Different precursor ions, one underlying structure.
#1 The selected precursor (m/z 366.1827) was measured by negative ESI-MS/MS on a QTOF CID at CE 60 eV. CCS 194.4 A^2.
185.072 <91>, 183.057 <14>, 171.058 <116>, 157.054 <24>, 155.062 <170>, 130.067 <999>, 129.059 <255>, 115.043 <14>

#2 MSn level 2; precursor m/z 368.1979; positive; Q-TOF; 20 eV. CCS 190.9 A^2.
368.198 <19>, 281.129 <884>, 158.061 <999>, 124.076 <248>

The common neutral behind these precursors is 367.1900 from 366.1827 as [M-H]-; 367.1906 from 368.1979 as [M+H]+.
Formula	C21H25N3O3
Fragments	from the [M-H]- precursor, 185.072 C11H9N2O-, 171.058 C10H7N2O-, 155.062 C10H7N2-, 130.067 C9H8N-, 129.059 C9H7N-
Smiles	Cc1ccc(C(CNC(=O)c2c(C)[nH]c3ccccc23)N2CCOCC2)o1
